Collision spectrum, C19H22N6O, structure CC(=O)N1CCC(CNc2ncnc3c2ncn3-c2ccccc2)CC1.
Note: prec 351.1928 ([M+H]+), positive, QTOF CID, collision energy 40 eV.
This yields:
Ion m/z: 98.097, 140.108, 212.093, 224.094, 292.157, 309.183, 351.194
rel. int.: 100, 6, 36, 16, 9, 4, 13
ion: C6H12N+, C8H14NO+, C11H10N5+, C12H10N5+, C17H18N5+, C17H21N6+, C19H23N6O+
